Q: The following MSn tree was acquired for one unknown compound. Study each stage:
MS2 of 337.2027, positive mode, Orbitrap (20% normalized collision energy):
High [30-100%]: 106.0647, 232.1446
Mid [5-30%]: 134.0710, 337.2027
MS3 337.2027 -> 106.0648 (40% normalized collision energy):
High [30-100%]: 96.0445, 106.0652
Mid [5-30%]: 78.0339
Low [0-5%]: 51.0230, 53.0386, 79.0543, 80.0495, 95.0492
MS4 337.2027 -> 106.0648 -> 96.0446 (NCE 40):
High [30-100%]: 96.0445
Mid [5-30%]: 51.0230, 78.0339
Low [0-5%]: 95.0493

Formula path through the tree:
C20H25N4O+ -(C13H17N3O)-> C7H8N+
Adduct	[M+H]+
Formula	C20H24N4O
Smiles	CCC(CC)C(=O)Nc1nc2ccccc2n1CCc1ccccn1
Name	2-ethyl-N-{1-[2-(pyridin-2-yl)ethyl]-1H-1,3-benzodiazol-2-yl}butanamide
